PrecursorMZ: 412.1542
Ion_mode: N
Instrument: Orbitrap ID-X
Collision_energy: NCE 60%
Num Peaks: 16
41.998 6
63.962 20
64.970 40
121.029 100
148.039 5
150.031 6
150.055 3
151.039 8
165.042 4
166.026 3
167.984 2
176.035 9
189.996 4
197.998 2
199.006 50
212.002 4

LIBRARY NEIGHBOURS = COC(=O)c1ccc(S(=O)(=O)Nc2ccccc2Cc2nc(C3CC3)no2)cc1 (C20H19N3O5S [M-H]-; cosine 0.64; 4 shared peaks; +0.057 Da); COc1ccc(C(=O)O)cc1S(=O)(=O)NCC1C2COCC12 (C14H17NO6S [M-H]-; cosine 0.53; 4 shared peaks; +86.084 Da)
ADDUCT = [M-H]-
NEUTRAL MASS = 413.1621
FORMULA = C18H27N3O6S
PRECURSOR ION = C18H26N3O6S-
DIAGNOSTIC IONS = 41.998 = cyanate
SMILES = COC(=O)c1ccc(OC)c(S(=O)(=O)NCC2CCN(C(=O)N(C)C)CC2)c1
